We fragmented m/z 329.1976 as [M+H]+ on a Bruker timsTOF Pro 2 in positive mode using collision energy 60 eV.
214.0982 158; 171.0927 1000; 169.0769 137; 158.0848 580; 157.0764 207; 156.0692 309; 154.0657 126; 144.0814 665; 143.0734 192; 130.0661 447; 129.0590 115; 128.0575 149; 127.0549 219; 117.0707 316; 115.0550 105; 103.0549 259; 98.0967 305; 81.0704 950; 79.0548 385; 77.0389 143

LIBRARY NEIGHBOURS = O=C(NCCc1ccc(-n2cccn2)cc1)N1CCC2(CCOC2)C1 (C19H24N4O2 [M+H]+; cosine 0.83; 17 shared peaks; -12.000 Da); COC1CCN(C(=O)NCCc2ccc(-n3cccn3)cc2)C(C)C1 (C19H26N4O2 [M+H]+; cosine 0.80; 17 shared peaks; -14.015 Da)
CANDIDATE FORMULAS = C18H24N4O2 (+1.2 ppm), C15H28ClF3N2 (+3.1 ppm), C10H28N6O4S (+3.2 ppm), C11H29N4O5P (+8.4 ppm); 31 CHNOPSFCl formulas within 10 ppm
FORMULA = C18H24N4O2
SMILES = O=C(NCCc1ccc(-n2cccn2)cc1)NCC1CCCC1O
